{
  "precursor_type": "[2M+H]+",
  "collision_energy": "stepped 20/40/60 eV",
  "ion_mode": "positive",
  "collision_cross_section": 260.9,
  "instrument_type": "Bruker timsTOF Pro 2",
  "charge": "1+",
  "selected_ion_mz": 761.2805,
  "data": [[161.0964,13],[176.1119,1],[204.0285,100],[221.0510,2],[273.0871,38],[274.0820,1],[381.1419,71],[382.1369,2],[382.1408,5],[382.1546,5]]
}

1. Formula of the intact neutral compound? C19H19F3N2O3
2. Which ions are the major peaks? 381.1419 C19H20F3N2O3+, 161.0964 C11H13O+
3. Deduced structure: COc1ccc(C2CCCN2C(=O)c2ccc(OCC(F)(F)F)nc2)cc1
